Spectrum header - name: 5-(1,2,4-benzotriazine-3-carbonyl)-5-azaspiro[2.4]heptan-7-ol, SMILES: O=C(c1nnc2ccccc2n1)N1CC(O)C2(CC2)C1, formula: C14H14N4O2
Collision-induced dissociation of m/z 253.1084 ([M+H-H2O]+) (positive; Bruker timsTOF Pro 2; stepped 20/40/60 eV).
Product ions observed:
75.0231 (0.31) "C6H3+"
94.0654 (0.50) "C6H8N+"
102.0341 (1.00) "C7H4N+"
122.0599 (0.19) "C7H8NO+"
130.0405 (0.40) "C7H4N3+"
158.0357 (0.21) "C8H4N3O+"
225.1142 (0.20) "C13H13N4+"
253.1091 (0.77) "C14H13N4O+"
